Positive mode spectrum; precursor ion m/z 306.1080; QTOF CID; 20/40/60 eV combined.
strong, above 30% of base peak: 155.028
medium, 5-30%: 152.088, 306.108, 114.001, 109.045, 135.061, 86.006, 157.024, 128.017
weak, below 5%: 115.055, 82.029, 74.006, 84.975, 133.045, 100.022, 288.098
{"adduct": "[M+H]+", "formula": "C15H16FN3OS", "smiles": "CNc1snc(C)c1C(=O)NC1CC1c1cccc(F)c1", "name": "N-[2-(3-fluorophenyl)cyclopropyl]-3-methyl-5-(methylamino)-1,2-thiazole-4-carboxamide"}
